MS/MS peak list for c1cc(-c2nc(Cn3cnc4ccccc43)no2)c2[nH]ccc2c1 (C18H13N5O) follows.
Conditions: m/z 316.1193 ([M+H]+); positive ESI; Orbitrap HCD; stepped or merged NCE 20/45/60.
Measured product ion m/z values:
strong (>30%): 131.060 144.044 316.119
medium (5-30%): 104.049 119.060 132.068 134.060 142.052 168.068 174.066
weak (<5%): 116.049 118.052 156.068 158.071 169.039 198.066
